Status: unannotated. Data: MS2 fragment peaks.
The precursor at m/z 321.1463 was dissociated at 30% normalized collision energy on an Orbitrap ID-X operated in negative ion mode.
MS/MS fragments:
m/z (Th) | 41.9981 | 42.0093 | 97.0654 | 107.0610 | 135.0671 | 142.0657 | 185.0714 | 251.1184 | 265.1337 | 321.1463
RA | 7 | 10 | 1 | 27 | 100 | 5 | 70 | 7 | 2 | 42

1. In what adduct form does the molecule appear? [M-H]-
2. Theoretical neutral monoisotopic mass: 322.1542
3. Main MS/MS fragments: 251.1184 C16H15N2O-; 185.0714 C11H9N2O-; 142.0657 C10H8N-; 135.0671 C6H7N4-; 41.9981 CNO-
4. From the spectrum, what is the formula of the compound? C17H18N6O
5. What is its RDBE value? 12
6. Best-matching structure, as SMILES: Cc1ccnc2ccc(C(=O)NC3(c4nn[nH]n4)CCCC3)cc12
